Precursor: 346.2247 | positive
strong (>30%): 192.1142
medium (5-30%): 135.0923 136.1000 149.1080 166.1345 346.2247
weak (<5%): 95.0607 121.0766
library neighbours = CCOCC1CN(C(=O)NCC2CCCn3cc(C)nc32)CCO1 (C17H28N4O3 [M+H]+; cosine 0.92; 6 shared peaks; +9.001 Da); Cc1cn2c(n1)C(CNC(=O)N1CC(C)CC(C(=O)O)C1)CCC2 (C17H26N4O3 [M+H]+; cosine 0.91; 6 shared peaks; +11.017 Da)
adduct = [M+H]+
formula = C18H27N5O2
smiles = Cc1cn2c(n1)C(CNC(=O)NC1CCN(C3CCC3)C1=O)CCC2
instrument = Bruker timsTOF Pro 2
collision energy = stepped 20/40/60 eV
ccs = 186.4
